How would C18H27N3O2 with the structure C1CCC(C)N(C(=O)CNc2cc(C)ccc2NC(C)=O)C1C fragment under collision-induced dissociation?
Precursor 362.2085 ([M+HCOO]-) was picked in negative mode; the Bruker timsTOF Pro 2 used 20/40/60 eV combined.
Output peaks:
large (30-100%): 316.203 [C18H26N3O2-], 161.072 [C9H9N2O-]
medium (5-30%): 131.061 [C8H7N2-], 203.082 [C11H11N2O2-], 110.098 [C7H12N-]
small (0-5%): 175.088 [C10H11N2O-]
Ion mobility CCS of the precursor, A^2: 185.9
